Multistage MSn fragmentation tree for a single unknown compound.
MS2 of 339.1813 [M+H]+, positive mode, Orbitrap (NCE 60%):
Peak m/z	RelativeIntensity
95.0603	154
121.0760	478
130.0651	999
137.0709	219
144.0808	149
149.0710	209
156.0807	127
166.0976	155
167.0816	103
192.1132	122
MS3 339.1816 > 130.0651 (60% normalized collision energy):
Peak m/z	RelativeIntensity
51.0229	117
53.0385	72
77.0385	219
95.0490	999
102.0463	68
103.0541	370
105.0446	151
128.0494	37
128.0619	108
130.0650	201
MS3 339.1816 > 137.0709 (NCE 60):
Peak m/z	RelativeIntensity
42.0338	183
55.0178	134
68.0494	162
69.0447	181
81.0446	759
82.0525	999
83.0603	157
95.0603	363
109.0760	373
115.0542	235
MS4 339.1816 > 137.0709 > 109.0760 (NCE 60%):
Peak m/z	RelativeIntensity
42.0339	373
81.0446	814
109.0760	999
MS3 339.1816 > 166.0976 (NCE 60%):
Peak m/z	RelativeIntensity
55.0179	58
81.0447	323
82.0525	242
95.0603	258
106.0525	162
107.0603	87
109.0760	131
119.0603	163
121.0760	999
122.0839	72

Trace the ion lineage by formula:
C19H23N4O2+ -(C10H15N3O2)-> C9H8N+
C19H23N4O2+ -(C12H14N2O)-> C7H9N2O+ -(CO)-> C6H9N2+
C19H23N4O2+ -(C11H11NO)-> C8H12N3O+
{"formula": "C19H22N4O2", "smiles": "C(CO)(Cc1c[nH]c2ccccc12)NC(=O)C1CCc2nccn2C1"}
